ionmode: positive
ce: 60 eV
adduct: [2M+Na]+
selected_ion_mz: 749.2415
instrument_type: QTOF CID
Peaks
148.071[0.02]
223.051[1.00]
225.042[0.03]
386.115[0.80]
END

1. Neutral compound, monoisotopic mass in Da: 363.1253
2. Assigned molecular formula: C17H21N3O4S
3. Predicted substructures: amide, methoxy, thioether, benzene ring, pyrrolidine
4. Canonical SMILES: COc1cc(OC)cc(-c2nnc(SC(C)C(=O)N3CCCC3)o2)c1
